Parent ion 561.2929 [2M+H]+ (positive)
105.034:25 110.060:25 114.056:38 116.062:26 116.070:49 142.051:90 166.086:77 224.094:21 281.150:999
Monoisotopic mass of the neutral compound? 280.1423. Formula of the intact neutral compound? C14H20N2O4. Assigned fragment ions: 281.150 C14H21N2O4+; 166.086 C9H12NO2+; 142.051 C6H8NO3+. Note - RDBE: 6. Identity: 1-[2-(3,5-diethyl-1,2-oxazol-4-yl)acetyl]pyrrolidine-3-carboxylic acid. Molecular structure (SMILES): CCc1noc(CC)c1CC(=O)N1CCC(C(=O)O)C1. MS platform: Bruker timsTOF Pro 2. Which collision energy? stepped 20/40/60 eV. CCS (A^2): 225.3.
